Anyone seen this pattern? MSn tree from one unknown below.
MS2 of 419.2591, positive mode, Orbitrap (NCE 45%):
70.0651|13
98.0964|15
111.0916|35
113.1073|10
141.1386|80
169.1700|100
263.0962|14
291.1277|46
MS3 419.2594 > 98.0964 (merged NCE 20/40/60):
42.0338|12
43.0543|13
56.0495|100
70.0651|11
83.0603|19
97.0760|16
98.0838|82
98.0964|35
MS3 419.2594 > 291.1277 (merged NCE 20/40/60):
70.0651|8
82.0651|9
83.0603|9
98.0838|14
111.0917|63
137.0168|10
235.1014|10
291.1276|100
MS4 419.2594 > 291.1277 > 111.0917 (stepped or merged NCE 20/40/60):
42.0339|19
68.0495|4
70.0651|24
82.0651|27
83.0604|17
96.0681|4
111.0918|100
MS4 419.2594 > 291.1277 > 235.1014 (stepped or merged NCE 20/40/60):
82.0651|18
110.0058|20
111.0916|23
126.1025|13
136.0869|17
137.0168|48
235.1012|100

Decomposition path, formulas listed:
C21H35N6OS+ -(C15H23N5OS)-> C6H12N+
C21H35N6OS+ -(C7H16N2)-> C14H19N4OS+ -(C8H8N2OS)-> C6H11N2+
C21H35N6OS+ -(C7H16N2)-> C14H19N4OS+ -(C3H4O)-> C11H15N4S+
adduct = [M+H]+
formula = C21H34N6OS
smiles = CC(C)N1CCN(CCCN2CCN(Cc3nc(-c4cccs4)no3)CC2)CC1
